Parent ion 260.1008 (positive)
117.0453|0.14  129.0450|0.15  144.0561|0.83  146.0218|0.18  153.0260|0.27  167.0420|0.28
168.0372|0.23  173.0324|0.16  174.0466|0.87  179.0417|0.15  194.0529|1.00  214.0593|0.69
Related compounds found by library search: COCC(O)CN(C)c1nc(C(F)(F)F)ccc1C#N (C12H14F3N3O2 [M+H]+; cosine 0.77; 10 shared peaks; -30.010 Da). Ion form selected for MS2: [M+H]+. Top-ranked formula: C11H12F3N3O. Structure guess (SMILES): CCN(CCO)c1nc(C(F)(F)F)ccc1C#N. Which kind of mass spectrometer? Bruker timsTOF Pro 2. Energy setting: 40 eV. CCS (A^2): 150.2.
